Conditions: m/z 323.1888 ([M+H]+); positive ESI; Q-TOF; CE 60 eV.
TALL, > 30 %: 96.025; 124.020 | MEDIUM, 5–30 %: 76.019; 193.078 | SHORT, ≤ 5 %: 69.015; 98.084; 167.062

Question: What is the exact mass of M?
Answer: 322.1805
Question: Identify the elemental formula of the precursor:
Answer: C16H24FN4O2+
Question: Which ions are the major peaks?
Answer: 193.078 C10H10FN2O+, 124.020 C6H3FNO+, 96.025 C5H3FN+
Question: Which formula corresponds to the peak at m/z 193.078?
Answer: C10H10FN2O+
Question: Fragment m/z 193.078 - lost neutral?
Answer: C6H14N2O
Question: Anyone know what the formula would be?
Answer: C16H23FN4O2
Question: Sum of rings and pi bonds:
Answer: 7
Question: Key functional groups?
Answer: amide, tertiary amine, pyridine, piperazine, aryl fluoride
Question: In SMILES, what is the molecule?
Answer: CCC(C)NC(=O)CN1CCN(C(=O)c2ccncc2F)CC1
